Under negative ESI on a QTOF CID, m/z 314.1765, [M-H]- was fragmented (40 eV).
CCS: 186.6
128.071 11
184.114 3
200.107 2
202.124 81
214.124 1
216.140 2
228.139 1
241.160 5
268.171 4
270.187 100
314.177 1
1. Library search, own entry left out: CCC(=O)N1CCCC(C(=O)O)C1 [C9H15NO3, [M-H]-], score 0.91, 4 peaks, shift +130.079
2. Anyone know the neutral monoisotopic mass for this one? 315.1834
3. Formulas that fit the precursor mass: C19H25NO3 (+1.1 ppm), C9H23F2N7O3 (+2.3 ppm), C13H27F2NO5 (-6.2 ppm); 18 CHNOPSFCl formulas within 10 ppm
4. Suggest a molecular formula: C19H25NO3
5. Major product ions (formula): 270.187 C18H24NO-; 268.171 C18H22NO-; 241.160 C17H21O-; 202.124 C13H16NO-; 128.071 C6H10NO2-
6. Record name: 1-(4-phenylcyclohexanecarbonyl)piperidine-3-carboxylic acid
7. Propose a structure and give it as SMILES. O=C(O)C1CCCN(C(=O)C2CCC(c3ccccc3)CC2)C1
